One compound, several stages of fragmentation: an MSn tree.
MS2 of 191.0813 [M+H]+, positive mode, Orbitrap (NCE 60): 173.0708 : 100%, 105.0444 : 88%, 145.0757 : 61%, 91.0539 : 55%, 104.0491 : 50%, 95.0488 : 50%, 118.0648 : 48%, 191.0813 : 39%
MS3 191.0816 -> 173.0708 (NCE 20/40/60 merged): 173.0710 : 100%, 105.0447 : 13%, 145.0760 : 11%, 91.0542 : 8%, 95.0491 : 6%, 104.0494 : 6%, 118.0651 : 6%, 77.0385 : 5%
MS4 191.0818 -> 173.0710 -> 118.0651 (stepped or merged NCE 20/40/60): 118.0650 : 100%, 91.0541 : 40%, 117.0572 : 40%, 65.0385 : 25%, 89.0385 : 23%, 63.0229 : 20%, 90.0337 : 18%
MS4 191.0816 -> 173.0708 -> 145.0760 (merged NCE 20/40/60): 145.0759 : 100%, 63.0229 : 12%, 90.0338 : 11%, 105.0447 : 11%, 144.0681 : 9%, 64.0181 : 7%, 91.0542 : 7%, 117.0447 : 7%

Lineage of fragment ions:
C10H11N2O2+ -(H2O)-> C10H9N2O+ -(C2HNO)-> C8H8N+
C10H11N2O2+ -(H2O)-> C10H9N2O+ -(CO)-> C9H9N2+
{"formula": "C10H10N2O2", "smiles": "Cc1cc(C)n2ccc(C(=O)O)c2n1", "name": "2,4-dimethylpyrrolo[1,2-a]pyrimidine-8-carboxylic acid"}
